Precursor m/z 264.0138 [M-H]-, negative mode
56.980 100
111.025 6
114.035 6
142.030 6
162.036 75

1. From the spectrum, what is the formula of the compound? C12H8FNO3S
2. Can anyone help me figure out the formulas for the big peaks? 111.025 C6H4FO-
3. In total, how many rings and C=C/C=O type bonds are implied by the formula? 9
4. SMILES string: O=C(O)c1cnc(C=Cc2ccc(O)c(F)c2)s1
5. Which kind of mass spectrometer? Orbitrap ID-X
6. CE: NCE 60
